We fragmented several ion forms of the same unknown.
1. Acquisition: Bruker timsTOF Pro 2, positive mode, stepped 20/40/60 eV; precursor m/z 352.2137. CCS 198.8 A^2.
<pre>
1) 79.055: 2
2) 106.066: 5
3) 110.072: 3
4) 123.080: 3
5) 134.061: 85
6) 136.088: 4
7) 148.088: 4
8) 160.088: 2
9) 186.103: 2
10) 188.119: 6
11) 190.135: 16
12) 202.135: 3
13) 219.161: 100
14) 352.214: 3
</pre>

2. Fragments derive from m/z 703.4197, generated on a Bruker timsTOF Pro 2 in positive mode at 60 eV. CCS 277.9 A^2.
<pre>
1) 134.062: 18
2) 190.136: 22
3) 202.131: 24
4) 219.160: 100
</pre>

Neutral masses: 351.2064 from 352.2137 as [M+H]+; 351.2062 from 703.4197 as [2M+H]+.
{"formula": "C20H25N5O", "fragments": "from the [M+H]+ precursor, 219.161 C12H19N4+, 190.135 C11H16N3+, 188.119 C11H14N3+, 134.061 C8H8NO+, 106.066 C7H8N+", "smiles": "Cc1cnccc1CC(=O)N1CC(c2nc(C3CC3)n[nH]2)C(C2CC2)C1"}
